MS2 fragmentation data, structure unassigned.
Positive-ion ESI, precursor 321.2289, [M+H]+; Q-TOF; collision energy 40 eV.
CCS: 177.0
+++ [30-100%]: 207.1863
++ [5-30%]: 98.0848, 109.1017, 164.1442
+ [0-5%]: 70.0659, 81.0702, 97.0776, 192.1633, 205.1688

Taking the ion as [M+H]+, the neutral mass is 321.2289 - 1.0073 = 320.2216 Da.
Against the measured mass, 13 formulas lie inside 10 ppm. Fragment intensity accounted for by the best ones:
C17H28N4O2 +1.2 ppm, 98%
C15H27F3N4 +8.9 ppm, 98%
C13H24N10 +9.6 ppm, 98%
Fragments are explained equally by C17H28N4O2 and C13H24N10; identified formula C17H28N4O2 (+1.2 ppm, RDBE 6).
Observed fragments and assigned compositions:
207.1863 C13H23N2+, loss of C4H6N2O2
164.1442 C11H18N+, loss of C6H11N3O2
109.1017 C8H13+, loss of C9H16N4O2
98.0848 C5H10N2+, loss of C12H19N2O2
70.0659 C4H8N+, loss of C13H21N3O2
Fragment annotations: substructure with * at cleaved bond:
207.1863 *CN1CCN(CC23CCC(CC2)C3)CC1
109.1017 *CC12CCC(CC1)C2
Correct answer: COCc1noc(CN2CCN(CC34CCC(CC3)C4)CC2)n1 with formula C17H28N4O2
